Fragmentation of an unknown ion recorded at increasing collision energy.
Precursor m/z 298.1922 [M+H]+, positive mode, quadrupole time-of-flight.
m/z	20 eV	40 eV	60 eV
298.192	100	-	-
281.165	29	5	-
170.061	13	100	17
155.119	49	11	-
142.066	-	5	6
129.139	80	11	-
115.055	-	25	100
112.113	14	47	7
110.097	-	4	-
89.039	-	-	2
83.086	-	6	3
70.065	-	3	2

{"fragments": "281.165 C18H21N2O+; 170.061 C11H8NO+; 155.119 C8H15N2O+; 129.139 C7H17N2+; 112.113 C7H14N+", "formula": "C18H23N3O", "smiles": "c1cc(-c2ccccc2)[nH]c1C(=O)N1CCC(C)CC1CN"}
